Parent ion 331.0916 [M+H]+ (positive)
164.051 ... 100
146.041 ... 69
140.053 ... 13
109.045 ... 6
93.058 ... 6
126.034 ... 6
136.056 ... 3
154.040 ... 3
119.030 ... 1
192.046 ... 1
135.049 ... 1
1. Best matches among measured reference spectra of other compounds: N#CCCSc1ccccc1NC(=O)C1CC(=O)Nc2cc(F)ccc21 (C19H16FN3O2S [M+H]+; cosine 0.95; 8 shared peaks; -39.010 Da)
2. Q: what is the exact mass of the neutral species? 330.0838
3. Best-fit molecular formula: C17H15FN2O2S
4. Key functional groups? amide; lactam; thioether; benzene ring; aryl fluoride
5. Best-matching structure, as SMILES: CSc1ccccc1NC(=O)C1CC(=O)Nc2cc(F)ccc21
6. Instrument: Bruker timsTOF Pro 2
7. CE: stepped 20/40/60 eV
8. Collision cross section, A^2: 174.2
